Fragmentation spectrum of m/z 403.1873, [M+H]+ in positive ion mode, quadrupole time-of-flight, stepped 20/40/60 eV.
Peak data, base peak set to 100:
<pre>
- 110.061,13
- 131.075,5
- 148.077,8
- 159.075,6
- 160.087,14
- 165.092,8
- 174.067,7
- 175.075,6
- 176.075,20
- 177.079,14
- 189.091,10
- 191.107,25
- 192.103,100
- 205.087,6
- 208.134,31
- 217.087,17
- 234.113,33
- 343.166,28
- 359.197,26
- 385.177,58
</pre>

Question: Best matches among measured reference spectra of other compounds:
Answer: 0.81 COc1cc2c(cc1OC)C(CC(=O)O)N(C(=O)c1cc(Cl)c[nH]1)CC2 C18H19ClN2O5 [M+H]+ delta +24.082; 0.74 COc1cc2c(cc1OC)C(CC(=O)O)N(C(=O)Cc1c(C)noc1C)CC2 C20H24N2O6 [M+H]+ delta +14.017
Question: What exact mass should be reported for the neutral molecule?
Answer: 402.1791
Question: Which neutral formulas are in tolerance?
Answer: C27H24F2O (+1.2 ppm), C16H27ClF4N4O (-2.3 ppm), C21H26N2O6 (+2.3 ppm), C14H27ClN10S (-7.3 ppm); 117 CHNOPSFCl formulas within 10 ppm
Question: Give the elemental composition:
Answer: C21H26N2O6
Question: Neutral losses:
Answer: H2O (water) to 385.177; CO2 (carbon dioxide) to 359.197; C2H4O2 (acetic acid) to 343.166
Question: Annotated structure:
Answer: COc1cc2c(cc1OC)C(CC(=O)O)N(C(=O)CCc1c(C)noc1C)CC2
Question: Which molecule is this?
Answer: 2-{2-[3-(3,5-dimethyl-1,2-oxazol-4-yl)propanoyl]-6,7-dimethoxy-1,2,3,4-tetrahydroisoquinolin-1-yl}acetic acid
